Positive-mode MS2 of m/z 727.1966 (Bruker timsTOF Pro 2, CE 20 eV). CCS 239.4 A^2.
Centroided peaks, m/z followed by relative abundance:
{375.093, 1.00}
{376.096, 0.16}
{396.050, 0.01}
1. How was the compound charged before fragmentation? [2M+Na]+
2. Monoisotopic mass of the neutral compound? 352.1035
3. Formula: C17H15F3N2O3
